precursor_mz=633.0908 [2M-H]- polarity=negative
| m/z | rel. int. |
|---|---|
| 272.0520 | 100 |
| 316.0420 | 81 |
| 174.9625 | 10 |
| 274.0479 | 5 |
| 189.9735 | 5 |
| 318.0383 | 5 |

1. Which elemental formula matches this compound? C13H16ClNO4S
2. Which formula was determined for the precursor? C26H31Cl2N2O8S2-
3. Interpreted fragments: 316.0420 C13H15ClNO4S-; 272.0520 C12H15ClNO2S-; 189.9735 C6H5ClNO2S-; 174.9625 C6H4ClO2S-
4. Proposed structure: CCC1C(C(=O)O)CCN1S(=O)(=O)c1cccc(Cl)c1
5. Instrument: Bruker timsTOF Pro 2
6. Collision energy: stepped 20/40/60 eV
7. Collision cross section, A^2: 230.2
